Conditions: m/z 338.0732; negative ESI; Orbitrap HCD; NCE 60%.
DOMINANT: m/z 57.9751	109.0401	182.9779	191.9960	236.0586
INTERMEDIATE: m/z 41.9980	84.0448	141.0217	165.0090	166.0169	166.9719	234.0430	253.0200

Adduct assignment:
[M-H]-
Monoisotopic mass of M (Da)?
339.0808
Assign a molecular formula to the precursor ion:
C15H17ClN3O2S-
Identify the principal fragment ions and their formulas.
253.0200 C11H10ClN2OS-, 84.0448 C4H6NO-, 57.9751 CNS-
m/z 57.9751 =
CNS-
What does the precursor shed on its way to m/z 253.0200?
C4H7NO
Motif-indicating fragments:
41.9980 = cyanate
Which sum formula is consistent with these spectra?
C15H18ClN3O2S
How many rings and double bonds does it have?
8
What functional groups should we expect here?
amide; aniline nitrogen; benzene ring; aryl chloride
Any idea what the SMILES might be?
CCCC(=O)Nc1ccc(Cl)c(NC(=S)NC(=O)C2CC2)c1
